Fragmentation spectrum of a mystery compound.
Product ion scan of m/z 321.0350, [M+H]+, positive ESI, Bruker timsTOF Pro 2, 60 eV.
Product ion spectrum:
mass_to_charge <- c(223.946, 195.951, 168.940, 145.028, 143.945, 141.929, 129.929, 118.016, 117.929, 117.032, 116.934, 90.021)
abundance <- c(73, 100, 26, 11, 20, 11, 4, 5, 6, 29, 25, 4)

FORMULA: C13H13BrN4O
SMILES: O=C(NC1CC=CCC1)c1cnn2cc(Br)cnc12
NAME: 6-bromo-N-(cyclohex-3-en-1-yl)pyrazolo[1,5-a]pyrimidine-3-carboxamide
